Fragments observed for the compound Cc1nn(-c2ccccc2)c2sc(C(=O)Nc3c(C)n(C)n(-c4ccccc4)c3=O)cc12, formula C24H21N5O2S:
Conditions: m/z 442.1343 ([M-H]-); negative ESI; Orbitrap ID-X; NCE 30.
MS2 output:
**+++ (> 30 %)** 213.048 [C12H9N2S-] 282.069 427.109 [C23H17N5O2S-]
**++ (5–30 %)** 228.077 [C12H10N3O2-] 323.095 41.998 [CNO-]
